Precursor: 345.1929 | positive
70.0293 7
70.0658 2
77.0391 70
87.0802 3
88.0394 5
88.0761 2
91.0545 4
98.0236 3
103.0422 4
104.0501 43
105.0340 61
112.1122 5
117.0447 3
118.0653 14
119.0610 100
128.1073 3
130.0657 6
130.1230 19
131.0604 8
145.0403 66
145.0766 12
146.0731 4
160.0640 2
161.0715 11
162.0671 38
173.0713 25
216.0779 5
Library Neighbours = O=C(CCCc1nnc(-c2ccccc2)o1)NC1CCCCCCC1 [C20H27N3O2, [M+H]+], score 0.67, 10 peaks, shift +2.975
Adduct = [M+H]+
Formula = C18H24N4O3
Precursor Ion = C18H25N4O3+
Fragments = 173.0713 C10H9N2O+; 161.0715 C9H9N2O+; 145.0766 C9H9N2+; 145.0403 C8H5N2O+; 131.0604 C8H7N2+; 130.1230 C7H16NO+; 119.0610 C7H7N2+; 77.0391 C6H5+
Diagnostic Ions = 77.0391 = phenyl
Groups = urea; benzene ring; morpholine
Smiles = CCC1(C)CN(C(=O)NCCc2nnc(-c3ccccc3)o2)CCO1
Instrument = Bruker timsTOF Pro 2
Collision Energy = 60 eV
Ccs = 187.4
